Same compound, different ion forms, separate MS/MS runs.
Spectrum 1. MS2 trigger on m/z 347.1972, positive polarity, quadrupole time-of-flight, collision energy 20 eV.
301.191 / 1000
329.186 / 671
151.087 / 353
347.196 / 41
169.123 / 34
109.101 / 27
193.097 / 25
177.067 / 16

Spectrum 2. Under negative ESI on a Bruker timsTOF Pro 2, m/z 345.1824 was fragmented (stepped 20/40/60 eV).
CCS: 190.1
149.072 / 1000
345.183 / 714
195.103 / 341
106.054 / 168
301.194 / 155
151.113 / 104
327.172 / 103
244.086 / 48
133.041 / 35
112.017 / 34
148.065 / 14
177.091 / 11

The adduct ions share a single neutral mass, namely 346.1899 from 347.1972 as [M+H]+; 346.1897 from 345.1824 as [M-H]-.
Formula	C19H26N2O4
Fragments	from the [M+H]+ precursor, 329.186 C19H25N2O3+; 301.191 C18H25N2O2+; 169.123 C10H17O2+; 151.087 C8H11N2O+
Name	3-cyclohexyl-3-[(4-acetamidophenyl)carbamoyl]-3-methylpropanoic acid
Smiles	CC(=O)Nc1ccc(NC(=O)C(C)(CC(=O)O)C2CCCCC2)cc1
